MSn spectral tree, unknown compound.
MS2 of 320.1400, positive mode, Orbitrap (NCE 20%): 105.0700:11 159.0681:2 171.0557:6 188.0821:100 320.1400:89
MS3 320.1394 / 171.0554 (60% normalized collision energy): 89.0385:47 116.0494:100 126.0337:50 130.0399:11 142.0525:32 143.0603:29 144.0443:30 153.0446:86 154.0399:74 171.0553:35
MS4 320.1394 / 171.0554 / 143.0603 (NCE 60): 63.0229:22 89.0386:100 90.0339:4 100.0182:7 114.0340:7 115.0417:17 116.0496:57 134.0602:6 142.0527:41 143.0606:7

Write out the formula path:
C19H18N3O2+, minus C9H11NO gives C10H7N2O+, minus CO gives C9H7N2+
1. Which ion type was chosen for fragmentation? [M+H]+
2. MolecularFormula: C19H17N3O2
3. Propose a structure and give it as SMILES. O=C(CCc1ccccc1)NN=Cc1ccc2cccc(O)c2n1
